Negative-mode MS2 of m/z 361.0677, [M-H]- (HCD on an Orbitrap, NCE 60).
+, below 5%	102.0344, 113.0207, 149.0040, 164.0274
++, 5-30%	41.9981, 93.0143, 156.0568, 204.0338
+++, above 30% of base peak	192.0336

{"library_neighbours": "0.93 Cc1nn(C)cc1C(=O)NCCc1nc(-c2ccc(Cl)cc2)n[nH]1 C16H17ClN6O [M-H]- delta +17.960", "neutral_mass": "362.0746", "candidate_formulas": "C17H13ClF2N4O (+1.1 ppm), C12H18F3O7P (+2.1 ppm), C11H17F3N2O6S (-2.7 ppm), C11H23ClN2O5S2 (+3.5 ppm), C13H14N8OS2 (+4.9 ppm); 69 CHNOPSFCl formulas within 5 ppm", "formula": "C17H13ClF2N4O", "fragments": "204.0338 C10H7ClN3-, 192.0336 C9H7ClN3-, 156.0568 C9H6N3-, 113.0207 C6H3F2-, 93.0143 C6H2F-, 41.9981 CNO-", "groups": "amide, benzene ring, aryl fluoride, aryl chloride", "smiles": "O=C(NCCc1nc(-c2ccc(Cl)cc2)n[nH]1)c1cc(F)cc(F)c1"}
